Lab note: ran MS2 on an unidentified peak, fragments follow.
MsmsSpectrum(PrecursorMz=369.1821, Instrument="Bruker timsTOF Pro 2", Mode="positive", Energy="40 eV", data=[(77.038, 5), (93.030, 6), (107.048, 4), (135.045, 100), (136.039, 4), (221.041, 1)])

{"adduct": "[M+H-H2O]+", "formula": "C21H26N2O5", "smiles": "CCOc1cc(CNC(=O)C2CCCCN2C(=O)c2ccco2)ccc1OC"}
